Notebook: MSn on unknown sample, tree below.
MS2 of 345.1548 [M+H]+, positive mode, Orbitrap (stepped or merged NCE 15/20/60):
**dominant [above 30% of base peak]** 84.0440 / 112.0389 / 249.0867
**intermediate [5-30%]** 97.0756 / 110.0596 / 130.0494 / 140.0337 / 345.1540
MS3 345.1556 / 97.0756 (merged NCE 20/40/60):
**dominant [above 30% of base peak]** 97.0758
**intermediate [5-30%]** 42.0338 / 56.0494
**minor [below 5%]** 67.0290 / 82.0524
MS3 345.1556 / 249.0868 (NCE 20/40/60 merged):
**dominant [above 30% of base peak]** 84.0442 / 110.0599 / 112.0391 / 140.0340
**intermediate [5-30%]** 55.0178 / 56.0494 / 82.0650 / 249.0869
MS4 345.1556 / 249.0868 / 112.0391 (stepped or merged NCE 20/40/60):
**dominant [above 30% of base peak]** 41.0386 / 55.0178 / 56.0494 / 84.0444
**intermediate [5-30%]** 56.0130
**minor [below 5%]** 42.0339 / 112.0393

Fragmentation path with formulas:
C17H21N4O4+, minus C12H12N2O4 gives C5H9N2+
C17H21N4O4+, minus C5H8N2 gives C12H13N2O4+, minus C7H7NO2 gives C5H6NO2+
FORMULA	C17H20N4O4
SMILES	C1CC(=O)N(CC(=O)NCC(c2ccco2)n2nc(C)cc2C)C1=O
